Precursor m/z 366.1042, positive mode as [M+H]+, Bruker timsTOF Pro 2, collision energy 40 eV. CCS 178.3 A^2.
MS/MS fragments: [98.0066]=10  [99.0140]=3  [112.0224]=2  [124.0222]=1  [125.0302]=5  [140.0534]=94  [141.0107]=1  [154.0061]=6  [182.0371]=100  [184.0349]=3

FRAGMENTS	182.0371 C9H9ClNO+; 154.0061 C7H5ClNO+; 140.0534 C7H10NS+
FORMULA	C17H20ClN3O2S
RDBE	9
GROUPS	amide; aniline nitrogen; benzene ring; thiazole; aryl chloride
SMILES	CCC(C)(NC(=O)CN1CCOc2ccc(Cl)cc21)c1nccs1
